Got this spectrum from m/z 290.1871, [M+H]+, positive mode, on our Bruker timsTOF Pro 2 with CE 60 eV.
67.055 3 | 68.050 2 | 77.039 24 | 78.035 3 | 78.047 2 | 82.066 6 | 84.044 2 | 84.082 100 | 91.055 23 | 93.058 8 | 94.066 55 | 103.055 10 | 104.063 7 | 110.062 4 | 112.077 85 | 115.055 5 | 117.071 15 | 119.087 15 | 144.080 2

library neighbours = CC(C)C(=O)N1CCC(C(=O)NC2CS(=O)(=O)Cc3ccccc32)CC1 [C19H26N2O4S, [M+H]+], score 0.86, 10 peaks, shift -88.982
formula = C16H23N3O2
fragments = 119.087 C9H11+; 117.071 C9H9+; 112.077 C6H10NO+; 103.055 C8H7+; 94.066 C6H8N+; 91.055 C7H7+; 84.082 C5H10N+; 77.039 C6H5+
diagnostic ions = 91.055 = benzyl/tropylium; 84.082 = tetrahydropyridinium (piperidine type); 77.039 = phenyl
smiles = Cc1cccc(CCNC(=O)N2CCC(C(N)=O)CC2)c1
